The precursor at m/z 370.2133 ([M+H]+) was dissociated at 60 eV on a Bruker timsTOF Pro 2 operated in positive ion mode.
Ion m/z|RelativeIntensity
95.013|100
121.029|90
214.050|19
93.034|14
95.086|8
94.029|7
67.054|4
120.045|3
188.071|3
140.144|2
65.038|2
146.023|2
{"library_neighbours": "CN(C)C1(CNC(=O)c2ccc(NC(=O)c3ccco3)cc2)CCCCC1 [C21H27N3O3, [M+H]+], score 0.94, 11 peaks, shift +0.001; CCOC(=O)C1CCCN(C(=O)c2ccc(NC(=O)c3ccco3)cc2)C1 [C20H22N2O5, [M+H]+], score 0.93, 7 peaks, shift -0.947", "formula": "C21H27N3O3", "smiles": "CN(C)CC1(CNC(=O)c2ccc(NC(=O)c3ccco3)cc2)CCCC1"}
